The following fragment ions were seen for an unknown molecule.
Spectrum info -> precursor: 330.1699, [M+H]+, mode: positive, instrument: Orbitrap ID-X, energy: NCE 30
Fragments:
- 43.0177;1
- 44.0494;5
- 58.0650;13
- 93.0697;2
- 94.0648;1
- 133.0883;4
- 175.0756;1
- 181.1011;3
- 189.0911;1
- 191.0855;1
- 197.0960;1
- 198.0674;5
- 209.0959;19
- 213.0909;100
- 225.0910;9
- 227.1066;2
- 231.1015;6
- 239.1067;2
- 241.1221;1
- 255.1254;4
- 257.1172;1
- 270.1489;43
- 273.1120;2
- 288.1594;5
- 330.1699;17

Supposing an [M+H]+ ion, M works out to 330.1699 - 1.0073 = 329.1626 Da.
19 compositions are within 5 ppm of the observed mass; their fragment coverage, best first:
C19H23NO4 -0.3 ppm, 100%
C12H20FN7O3 +4.4 ppm, 99%
C10H25FN5O4P -0.6 ppm, 97%
C13H24N5O3P +2.9 ppm, 97%
The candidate C19H23NO4 wins on explained fragment intensity; error -0.3 ppm, RDBE 9.
Working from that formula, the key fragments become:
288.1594 C17H22NO3+, loss of ketene (C2H2O)
270.1489 C17H20NO2+, loss of acetic acid (C2H4O2)
231.1015 C14H15O3+, loss of C5H9NO
225.0910 C15H13O2+, loss of C4H11NO2
213.0909 C14H13O2+, loss of C5H11NO2
209.0959 C15H13O+, loss of C4H11NO3
58.0650 C3H8N+, loss of C16H16O4
Here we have O-Acetylgalanthamine, C19H23NO4, whose SMILES is COc1ccc2c3c1OC1CC(OC(C)=O)C=CC31CCN(C)C2.
Anyone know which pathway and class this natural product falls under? Alkaloids / Tyrosine alkaloids / Amarylidaceae alkaloids
